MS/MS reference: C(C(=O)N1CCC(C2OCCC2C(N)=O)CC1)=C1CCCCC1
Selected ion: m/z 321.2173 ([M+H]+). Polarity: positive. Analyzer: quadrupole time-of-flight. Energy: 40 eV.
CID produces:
BEGIN PEAKS
79.0540 / 5 [C6H7+]
81.0338 / 7 [C5H5O+]
91.0562 / 3 [C7H7+]
93.0710 / 4 [C7H9+]
95.0861 / 38 [C7H11+]
110.0965 / 4 [C7H12N+]
123.0809 / 100 [C8H11O+]
137.0969 / 3 [C9H13O+]
153.0918 / 6 [C9H13O2+]
170.1150 / 3
182.1177 / 55 [C10H16NO2+]
199.1443 / 92 [C10H19N2O2+]
END PEAKS
